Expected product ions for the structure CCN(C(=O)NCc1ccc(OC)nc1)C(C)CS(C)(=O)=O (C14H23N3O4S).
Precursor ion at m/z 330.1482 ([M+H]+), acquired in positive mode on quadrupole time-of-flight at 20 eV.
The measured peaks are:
(72.0810, 2.7) [C4H10N+] (110.0603, 2.7) [C6H8NO+] (122.0604, 48.8) [C7H8NO+] (165.0662, 15.6) [C8H9N2O2+] (166.0902, 100.0) [C6H16NO2S+] (168.0861, 5.6) (192.0698, 3.3) [C7H14NO3S+] (330.1489, 50.8) [C14H24N3O4S+]
Collision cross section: 170.9
